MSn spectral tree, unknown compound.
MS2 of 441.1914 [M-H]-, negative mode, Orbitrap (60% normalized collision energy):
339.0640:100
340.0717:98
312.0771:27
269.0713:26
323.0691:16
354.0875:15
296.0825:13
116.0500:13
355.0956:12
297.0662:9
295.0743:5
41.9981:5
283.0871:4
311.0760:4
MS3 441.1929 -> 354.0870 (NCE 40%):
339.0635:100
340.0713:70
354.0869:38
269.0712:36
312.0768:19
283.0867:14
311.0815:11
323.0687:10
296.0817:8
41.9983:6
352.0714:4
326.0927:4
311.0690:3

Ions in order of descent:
C26H25N4O3- -(C5H13N)-> C21H12N3O3-
Q: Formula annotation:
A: C26H26N4O3
Q: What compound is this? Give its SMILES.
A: COc1ccc2c(c1)c(C1=C(c3c[nH]c4ccccc34)C(=O)NC1=O)cn2CCCN(C)C
